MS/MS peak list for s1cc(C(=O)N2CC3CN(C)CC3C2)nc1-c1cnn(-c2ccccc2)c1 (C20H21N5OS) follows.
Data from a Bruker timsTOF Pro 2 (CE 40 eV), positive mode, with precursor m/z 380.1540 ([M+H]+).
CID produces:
peak_list <- data.frame(mz = c(125.108, 182.072, 226.044, 240.060, 254.039, 256.054, 272.049, 380.155),
  intensity = c(7, 15, 9, 11, 100, 32, 5, 45),
  assignment = c("C7H13N2+", NA, "C12H8N3S+", NA, "C13H8N3OS+", "C13H10N3OS+", NA, "C20H22N5OS+"))
Ion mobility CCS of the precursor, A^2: 202.8
